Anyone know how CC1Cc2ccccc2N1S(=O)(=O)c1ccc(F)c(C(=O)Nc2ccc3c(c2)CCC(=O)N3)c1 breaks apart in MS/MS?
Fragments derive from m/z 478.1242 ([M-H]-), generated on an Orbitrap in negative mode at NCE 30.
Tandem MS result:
m/z=157.984 ab=8
m/z=187.051 ab=100
m/z=196.043 ab=5
m/z=282.081 ab=4
m/z=290.065 ab=22
